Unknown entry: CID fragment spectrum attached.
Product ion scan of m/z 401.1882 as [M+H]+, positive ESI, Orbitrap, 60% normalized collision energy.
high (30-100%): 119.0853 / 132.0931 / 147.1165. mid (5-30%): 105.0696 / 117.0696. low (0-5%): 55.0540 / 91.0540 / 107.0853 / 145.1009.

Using [M+H]+, the arithmetic 401.1882 - 1.0073 gives 400.1809 Da for M.
Within 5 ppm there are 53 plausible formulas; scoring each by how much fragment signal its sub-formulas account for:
C15H22F6N6 -0.2 ppm, 100%
C23H21FN6 -0.6 ppm, 100%
C24H29ClO3 +1.0 ppm, 100%
C25H24F4 -1.2 ppm, 100%
C22H28N2O3S -2.8 ppm, 100%
On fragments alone C22H28N2O3S and C25H24F4 are a draw. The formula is C22H28N2O3S (-2.8 ppm, RDBE 10).
Fragment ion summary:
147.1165 C11H15+, loss of C11H14N2O3S
132.0931 C10H12+, loss of C12H17N2O3S
119.0853 C9H11+, loss of C13H18N2O3S
117.0696 C9H9+, loss of C13H20N2O3S
91.0540 C7H7+, loss of C15H22N2O3S; benzyl/tropylium
55.0540 C4H7+, loss of C18H22N2O3S
Substructure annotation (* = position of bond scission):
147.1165 *Cc1ccc(C(C)(C)C)cc1
132.0931 *c1ccc(C(C)(C)C)cc1
91.0540 *Cc1ccc(*)cc1
55.0540 *C(C)(C)C
Pretty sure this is CC(C)(C)c1ccc(CN(C(=O)Nc2ccccc2)C2CCS(=O)(=O)C2)cc1 - formula checks out as C22H28N2O3S.
Positional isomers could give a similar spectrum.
